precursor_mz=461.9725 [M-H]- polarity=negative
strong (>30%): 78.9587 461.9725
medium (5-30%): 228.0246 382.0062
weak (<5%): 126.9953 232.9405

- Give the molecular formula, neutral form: C15H9ClF6NO5P
- Precursor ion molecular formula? C15H8ClF6NO5P-
- Assign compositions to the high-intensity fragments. 382.0062 C14H7F6NO3P-; 228.0246 C8H4F6N-; 78.9587 O3P-
- Compound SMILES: O=C(Nc1cc(C(F)(F)F)cc(C(F)(F)F)c1)c1cc(Cl)ccc1OP(=O)(O)O
- Instrument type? Orbitrap ID-X
- Energy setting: NCE 20/30/60 merged
